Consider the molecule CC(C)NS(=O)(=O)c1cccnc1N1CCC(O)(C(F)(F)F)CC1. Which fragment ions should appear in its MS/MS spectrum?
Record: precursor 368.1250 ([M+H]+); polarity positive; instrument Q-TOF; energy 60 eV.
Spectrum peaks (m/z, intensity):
"mass","Relative","Ion"
"78.0345","56",""
"79.0434","23",""
"94.0295","31",""
"110.0063","19",""
"118.0528","16","C7H6N2+"
"119.0612","31",""
"121.0767","23",""
"132.0667","17",""
"133.0765","30","C8H9N2+"
"137.0175","28",""
"148.0377","65","C6H5F3N+"
"149.0227","32",""
"150.0254","52",""
"157.0766","30","C10H9N2+"
"187.0328","37",""
"187.0676","37",""
"205.0235","20",""
"207.0731","14","C11H9F2N2+"
"225.0640","100","C11H8F3N2+"
"255.0210","75",""
